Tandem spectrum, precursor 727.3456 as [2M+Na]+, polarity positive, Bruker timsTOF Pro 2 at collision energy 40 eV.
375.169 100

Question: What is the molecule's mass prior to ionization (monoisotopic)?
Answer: 352.1787
Question: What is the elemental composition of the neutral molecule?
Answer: C21H24N2O3
